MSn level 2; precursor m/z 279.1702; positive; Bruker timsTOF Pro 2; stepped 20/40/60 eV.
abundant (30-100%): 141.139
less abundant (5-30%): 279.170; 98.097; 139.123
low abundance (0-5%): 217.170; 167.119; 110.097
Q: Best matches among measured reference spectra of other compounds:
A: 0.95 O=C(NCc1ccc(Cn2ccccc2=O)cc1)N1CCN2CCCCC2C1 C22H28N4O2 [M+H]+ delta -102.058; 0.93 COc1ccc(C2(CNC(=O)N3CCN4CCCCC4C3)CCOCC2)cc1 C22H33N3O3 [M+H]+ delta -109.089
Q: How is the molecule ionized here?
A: [M+H]+
Q: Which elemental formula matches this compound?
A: C15H22N2O3
Q: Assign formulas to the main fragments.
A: 217.170 C14H21N2+; 167.119 C9H15N2O+; 141.139 C8H17N2+; 139.123 C8H15N2+; 98.097 C6H12N+
Q: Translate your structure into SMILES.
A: O=C(O)C1(C(=O)N2CCN3CCCCC3C2)CC=CC1
Q: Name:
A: 1-{octahydro-1H-pyrido[1,2-a]pyrazine-2-carbonyl}cyclopent-3-ene-1-carboxylic acid
